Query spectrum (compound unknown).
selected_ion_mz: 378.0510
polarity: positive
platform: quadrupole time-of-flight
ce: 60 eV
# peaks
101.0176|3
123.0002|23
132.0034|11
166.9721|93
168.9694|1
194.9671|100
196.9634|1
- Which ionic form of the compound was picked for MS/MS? [M+H]+
- Note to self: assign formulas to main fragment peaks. 194.9671 C9H4ClOS+; 166.9721 C8H4ClS+; 132.0034 C8H4S+
- State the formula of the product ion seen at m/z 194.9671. C9H4ClOS+
- What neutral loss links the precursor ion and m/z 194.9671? C8H13N3S
- What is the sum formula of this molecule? C17H16ClN3OS2
- Suggested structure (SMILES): O=C(c1sc2ccccc2c1Cl)N1CCC(Nc2nccs2)CC1
